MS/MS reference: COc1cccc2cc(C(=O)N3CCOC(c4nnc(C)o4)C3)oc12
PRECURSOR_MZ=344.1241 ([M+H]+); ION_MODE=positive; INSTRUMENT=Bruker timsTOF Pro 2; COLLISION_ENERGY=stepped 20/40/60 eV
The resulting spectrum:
89.0391	196	C7H5+
91.0549	49	C7H7+
117.0345	151	C8H5O+
119.0500	253	C8H7O+
168.0776	305	C7H10N3O2+
175.0398	999	C10H7O3+
218.0816	240	C12H12NO3+
344.1248	405	C17H18N3O5+
CCS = 179.5
